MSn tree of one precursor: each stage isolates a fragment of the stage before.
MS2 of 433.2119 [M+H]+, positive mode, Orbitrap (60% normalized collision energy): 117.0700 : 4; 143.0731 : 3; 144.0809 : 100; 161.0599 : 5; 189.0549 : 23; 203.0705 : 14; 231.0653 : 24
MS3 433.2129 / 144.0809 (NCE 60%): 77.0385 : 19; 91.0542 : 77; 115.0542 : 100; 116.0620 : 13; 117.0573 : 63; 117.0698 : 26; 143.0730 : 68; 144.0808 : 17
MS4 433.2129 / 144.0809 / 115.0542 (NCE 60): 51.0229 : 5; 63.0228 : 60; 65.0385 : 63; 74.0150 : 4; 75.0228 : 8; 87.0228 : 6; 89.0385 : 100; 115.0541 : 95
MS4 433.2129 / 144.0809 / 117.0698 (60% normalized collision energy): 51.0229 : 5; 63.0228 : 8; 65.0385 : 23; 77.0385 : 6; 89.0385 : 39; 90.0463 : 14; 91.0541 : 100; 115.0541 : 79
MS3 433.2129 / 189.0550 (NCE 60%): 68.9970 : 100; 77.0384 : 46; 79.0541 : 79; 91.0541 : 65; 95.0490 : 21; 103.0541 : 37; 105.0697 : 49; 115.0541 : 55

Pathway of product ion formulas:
C26H29N2O4+, minus C16H19NO4 gives C10H10N+, minus CH3N gives C9H7+
C26H29N2O4+, minus C16H19NO4 gives C10H10N+, minus CHN gives C9H9+
C26H29N2O4+, minus C15H20N2O gives C11H9O3+
Determine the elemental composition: C26H28N2O4. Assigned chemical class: Phenylpropanoids and polyketides / Coumarins and derivatives. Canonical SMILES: Cc1cc(=O)oc2cc(OC(C)C)c(CCC(=O)NCCc3c[nH]c4ccccc34)cc12. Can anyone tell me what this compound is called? N-[2-(1H-indol-3-yl)ethyl]-3-[4-methyl-2-oxo-7-(propan-2-yloxy)-2H-chromen-6-yl]propanamide.
